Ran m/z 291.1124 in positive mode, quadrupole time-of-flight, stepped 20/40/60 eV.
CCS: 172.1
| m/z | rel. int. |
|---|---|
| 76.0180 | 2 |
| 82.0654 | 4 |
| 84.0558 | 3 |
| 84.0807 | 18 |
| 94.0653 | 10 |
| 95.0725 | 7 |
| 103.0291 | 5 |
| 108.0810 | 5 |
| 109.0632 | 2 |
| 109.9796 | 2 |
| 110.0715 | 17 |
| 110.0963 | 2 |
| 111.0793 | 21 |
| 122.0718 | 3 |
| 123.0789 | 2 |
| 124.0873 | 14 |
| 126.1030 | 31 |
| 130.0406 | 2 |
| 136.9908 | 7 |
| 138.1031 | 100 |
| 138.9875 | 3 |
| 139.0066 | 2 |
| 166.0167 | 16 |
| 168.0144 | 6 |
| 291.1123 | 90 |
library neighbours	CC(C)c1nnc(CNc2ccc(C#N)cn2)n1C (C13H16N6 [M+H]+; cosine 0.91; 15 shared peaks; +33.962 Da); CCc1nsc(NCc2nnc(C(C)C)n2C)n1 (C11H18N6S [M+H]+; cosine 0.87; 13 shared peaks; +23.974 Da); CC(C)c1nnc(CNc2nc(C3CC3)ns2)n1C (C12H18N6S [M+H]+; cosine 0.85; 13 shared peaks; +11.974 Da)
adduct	[M+H]+
neutral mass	290.1047
formula	C13H15ClN6
smiles	CC(C)c1nnc(CNc2ncc(C#N)cc2Cl)n1C
